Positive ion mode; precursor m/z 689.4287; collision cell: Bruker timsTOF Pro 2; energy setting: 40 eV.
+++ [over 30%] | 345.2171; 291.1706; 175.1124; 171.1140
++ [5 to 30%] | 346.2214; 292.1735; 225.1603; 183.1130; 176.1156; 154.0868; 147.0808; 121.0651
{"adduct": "[2M+H]+", "neutral_mass": "344.2100", "formula": "C20H28N2O3", "smiles": "CC(=O)N1CCC(C(=O)NCc2ccc(C)cc2OCC2CC2)CC1"}
